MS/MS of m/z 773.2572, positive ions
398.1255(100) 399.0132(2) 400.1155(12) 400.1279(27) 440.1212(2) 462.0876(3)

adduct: [2M+Na]+
formula: C19H22ClN3O3
instrument: Bruker timsTOF Pro 2
collision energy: stepped 20/40/60 eV
